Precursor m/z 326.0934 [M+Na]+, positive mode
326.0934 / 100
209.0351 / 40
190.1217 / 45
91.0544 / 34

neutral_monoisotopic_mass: 303.1041. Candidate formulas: C15H17N3O2S (+0.1 ppm), C10H18ClN7S (+2.9 ppm), C12H18FN3O3S (-3.7 ppm); 21 CHNOPSFCl formulas within 5 ppm. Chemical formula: C15H17N3O2S. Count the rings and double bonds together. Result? 9. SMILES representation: Cc1cccc(-c2nnc(SCC(=O)N3CCCC3)o2)c1. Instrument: Orbitrap ID-X. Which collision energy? NCE 20/30/60 merged.
